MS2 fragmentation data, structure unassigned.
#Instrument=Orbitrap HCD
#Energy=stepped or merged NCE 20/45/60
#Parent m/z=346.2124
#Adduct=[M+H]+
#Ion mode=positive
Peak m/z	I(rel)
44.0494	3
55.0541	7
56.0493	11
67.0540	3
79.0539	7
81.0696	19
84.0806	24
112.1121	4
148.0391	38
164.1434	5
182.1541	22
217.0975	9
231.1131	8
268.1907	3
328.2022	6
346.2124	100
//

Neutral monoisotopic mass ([M+H]+): 346.2124 - 1.0073 = 345.2051 Da
Mass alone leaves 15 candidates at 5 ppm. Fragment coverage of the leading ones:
C19H27N3O3 -0.3 ppm, 100%
C14H28ClN7O +2.1 ppm, 72%
C12H27N9OS -2.3 ppm, 75%
Consensus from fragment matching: C19H27N3O3 (-0.3 ppm error, RDBE 8).
Subformula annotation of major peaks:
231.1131 C13H15N2O2+, loss of C6H13NO
217.0975 C12H13N2O2+, loss of C7H15NO
182.1541 C11H20NO+, loss of C8H8N2O2
148.0391 C8H6NO2+, loss of C11H22N2O
84.0806 C5H10N+, loss of C14H18N2O3; tetrahydropyridinium (piperidine type)
81.0696 C6H9+, loss of C13H19N3O3
56.0493 C3H6N+, loss of C16H22N2O3
Interpreted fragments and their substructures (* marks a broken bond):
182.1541 *C1CCN(C2CCCCC2O)CC1
148.0391 *C(=O)c1cccc(C(N)=O)c1
84.0806 *C1CCN(*)CC1
81.0696 *C1CCCCC1*
So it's NC(=O)c1cccc(C(=O)NC2CCN(C3CCCCC3O)CC2)c1, which fits C19H27N3O3.
